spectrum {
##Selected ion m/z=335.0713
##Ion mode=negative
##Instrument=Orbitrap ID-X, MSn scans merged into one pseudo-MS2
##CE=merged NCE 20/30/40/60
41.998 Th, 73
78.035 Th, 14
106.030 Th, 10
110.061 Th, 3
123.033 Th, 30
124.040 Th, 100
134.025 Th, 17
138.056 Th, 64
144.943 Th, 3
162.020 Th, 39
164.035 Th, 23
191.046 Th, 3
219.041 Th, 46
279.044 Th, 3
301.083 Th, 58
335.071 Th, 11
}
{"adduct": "[M-H]-", "candidate_formulas": "C10H15Cl2FN8 (+1.5 ppm), C15H16N2O5S (+1.7 ppm), C10H17ClF4N4S (-3.8 ppm), C8H19ClF2N6S2 (+4.9 ppm); 54 CHNOPSFCl formulas within 5 ppm", "formula": "C15H16N2O5S", "fragments": "301.083 C15H13N2O5-; 219.041 C10H7N2O4-; 164.035 C8H6NO3-; 162.020 C8H4NO3-; 138.056 C7H8NO2-; 124.040 C6H6NO2-; 123.033 C6H5NO2-; 41.998 CNO-", "diagnostic_ions": "41.998 = cyanate", "smiles": "CC1SC(C)C(=O)N(CC(=O)Nc2ccc3c(c2)OCO3)C1=O"}
